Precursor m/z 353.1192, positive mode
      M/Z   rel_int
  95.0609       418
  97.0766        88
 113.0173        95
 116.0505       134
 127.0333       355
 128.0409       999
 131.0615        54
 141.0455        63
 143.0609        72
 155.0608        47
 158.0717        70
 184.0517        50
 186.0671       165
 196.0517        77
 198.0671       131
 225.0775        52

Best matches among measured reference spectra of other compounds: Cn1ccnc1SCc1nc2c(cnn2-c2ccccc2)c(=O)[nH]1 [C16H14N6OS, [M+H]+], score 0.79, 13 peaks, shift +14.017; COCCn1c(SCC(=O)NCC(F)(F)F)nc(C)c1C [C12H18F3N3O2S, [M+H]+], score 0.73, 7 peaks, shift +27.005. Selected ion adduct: [M+H]+. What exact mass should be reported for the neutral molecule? 352.1106. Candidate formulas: C17H16N6OS (+3.7 ppm), C16H26ClFOS2 (+6.1 ppm), C12H16F4N6S (+7.4 ppm), C18H17N4O2P (+8.6 ppm); 100 CHNOPSFCl formulas within 10 ppm. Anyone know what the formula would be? C17H16N6OS. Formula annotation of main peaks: 225.0775 C12H9N4O+; 196.0517 C11H6N3O+; 128.0409 C5H8N2S+; 127.0333 C5H7N2S+; 113.0173 C4H5N2S+; 97.0766 C5H9N2+; 95.0609 C5H7N2+. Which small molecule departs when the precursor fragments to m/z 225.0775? C5H8N2S. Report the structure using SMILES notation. Cc1[nH]c(SCc2nc3c(cnn3-c3ccccc3)c(=O)[nH]2)nc1C. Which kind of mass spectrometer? Bruker timsTOF Pro 2. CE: 60 eV. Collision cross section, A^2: 179.4.
